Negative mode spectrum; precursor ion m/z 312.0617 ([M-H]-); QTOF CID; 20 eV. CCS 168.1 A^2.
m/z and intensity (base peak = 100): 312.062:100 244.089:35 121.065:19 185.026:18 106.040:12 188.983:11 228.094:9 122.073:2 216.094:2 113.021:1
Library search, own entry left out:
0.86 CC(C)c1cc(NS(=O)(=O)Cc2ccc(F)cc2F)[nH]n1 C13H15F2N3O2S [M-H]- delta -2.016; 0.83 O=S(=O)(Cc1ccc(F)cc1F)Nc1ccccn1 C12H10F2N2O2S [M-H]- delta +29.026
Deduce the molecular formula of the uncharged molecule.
C13H13F2N3O2S
Candidate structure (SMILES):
Cc1cc(C)nc(NS(=O)(=O)Cc2ccc(F)cc2F)n1
